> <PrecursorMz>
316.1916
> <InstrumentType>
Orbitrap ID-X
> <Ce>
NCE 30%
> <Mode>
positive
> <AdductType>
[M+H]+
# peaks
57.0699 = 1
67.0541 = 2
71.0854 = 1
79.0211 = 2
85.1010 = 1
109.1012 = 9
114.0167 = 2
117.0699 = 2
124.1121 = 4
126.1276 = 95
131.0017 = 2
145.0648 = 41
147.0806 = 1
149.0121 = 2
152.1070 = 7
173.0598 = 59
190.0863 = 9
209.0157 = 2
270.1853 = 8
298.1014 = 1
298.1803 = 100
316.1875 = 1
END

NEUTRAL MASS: 315.1834
PRECURSOR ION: C19H26NO3+
FRAGMENTS: 298.1803 C19H24NO2+, 173.0598 C11H9O2+, 126.1276 C8H16N+
NEUTRAL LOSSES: H2O (water) to 298.1803
FORMULA: C19H25NO3
RDBE: 8
CLASS: Phenylpropanoids and polyketides > Phenylpropanoic acids
GROUPS: carboxylic acid; amide; benzene ring; pyrrolidine
SMILES: O=C(O)C(CC(=O)N1CC2CCCCC2C1)Cc1ccccc1
NAME: Mitiglinide
